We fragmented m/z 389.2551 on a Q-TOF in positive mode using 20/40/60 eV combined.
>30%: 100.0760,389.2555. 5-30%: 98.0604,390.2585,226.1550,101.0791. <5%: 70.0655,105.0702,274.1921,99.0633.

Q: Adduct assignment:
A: [M+H]+
Q: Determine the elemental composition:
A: C21H32N4O3
Q: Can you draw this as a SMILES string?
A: CC(NC(=O)CCN1CCN(C(=O)CN2CCOCC2)CC1)c1ccccc1
